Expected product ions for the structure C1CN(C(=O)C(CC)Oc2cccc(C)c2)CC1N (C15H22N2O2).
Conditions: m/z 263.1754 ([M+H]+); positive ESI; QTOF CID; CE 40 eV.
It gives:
[70.0658 [11](C4H8N+) 85.0403 [21](C3H5N2O+) 87.0924 [12](C4H11N2+) 91.0550 [67](C7H7+) 93.0708 [7](C7H9+) 107.0499 [7](C7H7O+) 109.0658 [11](C7H9O+) 110.0973 [9](C7H12N+) 121.0658 [100](C8H9O+) 127.1244 [7](C7H15N2+) 141.1035 [54](C7H13N2O+) 149.0972 [26](C10H13O+)]
Ion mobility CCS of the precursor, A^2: 164.0
